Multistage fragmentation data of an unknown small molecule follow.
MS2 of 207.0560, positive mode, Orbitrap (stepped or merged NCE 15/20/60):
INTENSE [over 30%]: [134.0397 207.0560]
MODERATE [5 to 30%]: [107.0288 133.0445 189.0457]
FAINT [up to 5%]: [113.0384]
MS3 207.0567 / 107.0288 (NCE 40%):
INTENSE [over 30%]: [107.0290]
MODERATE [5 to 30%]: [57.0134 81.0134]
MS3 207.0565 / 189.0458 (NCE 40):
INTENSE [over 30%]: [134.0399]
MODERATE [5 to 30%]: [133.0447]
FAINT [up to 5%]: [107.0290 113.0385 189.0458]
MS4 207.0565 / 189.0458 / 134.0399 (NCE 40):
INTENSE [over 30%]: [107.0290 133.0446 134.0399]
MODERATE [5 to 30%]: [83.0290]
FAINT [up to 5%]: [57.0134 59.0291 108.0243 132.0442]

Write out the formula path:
C10H8FN2O2+, minus H2O gives C10H6FN2O+, minus C2HNO gives C8H5FN+
Adduct: [M+H]+
Formula: C10H7FN2O2
Smiles: n1[nH]c(C(=O)O)cc1-c1ccccc1F
